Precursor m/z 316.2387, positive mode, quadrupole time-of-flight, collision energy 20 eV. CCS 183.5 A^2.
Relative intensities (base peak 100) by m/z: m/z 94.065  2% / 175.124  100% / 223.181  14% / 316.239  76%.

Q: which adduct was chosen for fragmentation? [M+H]+. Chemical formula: C19H29N3O. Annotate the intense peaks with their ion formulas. 223.181 C13H23N2O+, 175.124 C11H15N2+. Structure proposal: CCC1(CNC(=O)C2CCCCN2Cc2cccnc2)CCC1. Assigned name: N-[(1-ethylcyclobutyl)methyl]-1-[(pyridin-3-yl)methyl]piperidine-2-carboxamide.
